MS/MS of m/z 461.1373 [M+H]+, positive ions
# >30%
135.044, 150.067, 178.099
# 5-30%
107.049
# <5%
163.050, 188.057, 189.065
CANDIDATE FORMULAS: C16H23ClFN8O3P (-0.7 ppm), C22H24N2O7S (-0.9 ppm), C17H18FN10O3P (+3.3 ppm); 174 CHNOPSFCl formulas within 5 ppm
FORMULA: C22H24N2O7S
RDBE: 12
SMILES: CCOc1cc(C(CS(C)(=O)=O)N2C(=O)c3cccc(NC(C)=O)c3C2=O)ccc1OC
NAME: Apremilast
INSTRUMENT: Orbitrap ID-X
COLLISION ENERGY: 60% (normalized)
